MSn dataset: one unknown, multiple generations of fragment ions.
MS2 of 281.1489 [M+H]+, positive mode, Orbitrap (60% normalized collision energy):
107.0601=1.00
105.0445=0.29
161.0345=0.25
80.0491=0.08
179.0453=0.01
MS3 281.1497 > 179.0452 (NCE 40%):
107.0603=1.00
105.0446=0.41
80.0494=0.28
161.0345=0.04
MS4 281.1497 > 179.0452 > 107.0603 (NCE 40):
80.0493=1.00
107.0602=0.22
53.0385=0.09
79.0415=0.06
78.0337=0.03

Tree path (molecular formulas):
C14H21N2O4+ -(C6H14O)-> C8H7N2O3+ -(C2O3)-> C6H7N2+
Formula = C14H20N2O4
Smiles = O(CC)C(=O)C(NC(=O)OC(C)(C)C)c1ccncc1
